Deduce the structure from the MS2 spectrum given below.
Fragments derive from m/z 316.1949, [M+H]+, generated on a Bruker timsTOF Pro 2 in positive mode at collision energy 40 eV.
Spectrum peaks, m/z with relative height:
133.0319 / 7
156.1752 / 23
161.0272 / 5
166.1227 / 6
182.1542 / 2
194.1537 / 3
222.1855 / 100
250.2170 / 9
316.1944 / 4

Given [M+H]+, one obtains M = 316.1949 - 1.0073 = 315.1876 Da.
Tolerance 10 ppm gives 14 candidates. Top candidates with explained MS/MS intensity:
C14H23F2N5O +1.8 ppm, 94%
C16H29NO3S +2.6 ppm, 100%
C11H27F2N5OS -8.9 ppm, 87%
C16H26FNO4 +9.6 ppm, 87%
Second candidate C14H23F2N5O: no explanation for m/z 250.2170. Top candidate C16H29NO3S: C16H28NO+.
Fragment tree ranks C16H29NO3S first (+2.6 ppm, RDBE 3).
Subformula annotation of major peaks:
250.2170 C16H28NO+, loss of H2O2S
222.1855 C14H24NO+, loss of C2H6O2S
194.1537 C12H20NO+, loss of C4H10O2S
166.1227 C10H16NO+, loss of C6H14O2S
161.0272 C6H9O3S+, loss of C10H21N
156.1752 C10H22N+, loss of C6H8O3S
133.0319 C5H9O2S+, loss of C11H21NO
Substructure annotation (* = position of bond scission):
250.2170 *CCC(C*)CC(=O)N1CCCC(C(C)(C)C)CC1
194.1537 *CC(=O)N1CCCC(C(C)(C)C)CC1
161.0272 *C(=O)CC1CCS(=O)(=O)C1
156.1752 *N1CCCC(C(C)(C)C)CC1
Output: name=3-[2-(4-tert-butylazepan-1-yl)-2-oxoethyl]-1lambda6-thiolane-1,1-dione; formula=C16H29NO3S; smiles=CC(C)(C)C1CCCN(C(=O)CC2CCS(=O)(=O)C2)CC1
